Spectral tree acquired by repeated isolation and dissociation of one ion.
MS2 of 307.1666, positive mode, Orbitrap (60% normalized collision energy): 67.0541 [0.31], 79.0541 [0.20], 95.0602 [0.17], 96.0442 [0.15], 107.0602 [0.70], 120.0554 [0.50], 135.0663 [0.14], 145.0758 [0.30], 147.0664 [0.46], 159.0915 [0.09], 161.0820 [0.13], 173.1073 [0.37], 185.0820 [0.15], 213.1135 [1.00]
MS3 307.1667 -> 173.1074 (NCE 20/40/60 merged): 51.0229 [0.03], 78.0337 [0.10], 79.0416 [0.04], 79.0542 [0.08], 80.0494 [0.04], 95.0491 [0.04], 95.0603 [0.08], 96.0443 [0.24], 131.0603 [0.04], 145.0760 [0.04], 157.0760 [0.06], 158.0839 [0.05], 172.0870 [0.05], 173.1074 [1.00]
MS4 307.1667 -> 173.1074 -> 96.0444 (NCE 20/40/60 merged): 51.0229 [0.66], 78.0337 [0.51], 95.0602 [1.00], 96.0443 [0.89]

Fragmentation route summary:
C17H19N6+ -(C6H6N4)-> C11H13N2+
Adduct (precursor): [M+H]+. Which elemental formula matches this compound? C17H18N6. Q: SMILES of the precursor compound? c1ccc(N2CC3CCN(c4ccc5nccn5n4)C3C2)nc1.
